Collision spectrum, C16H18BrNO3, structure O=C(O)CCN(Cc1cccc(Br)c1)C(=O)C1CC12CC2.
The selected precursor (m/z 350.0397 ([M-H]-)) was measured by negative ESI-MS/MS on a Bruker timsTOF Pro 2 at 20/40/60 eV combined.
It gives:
78.9179;27.2 [Br-] 142.0871;100.0 [C7H12NO2-] 278.0180;43.1 [C13H13BrNO-] 350.0389;23.8 [C16H17BrNO3-]
CCS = 187.5
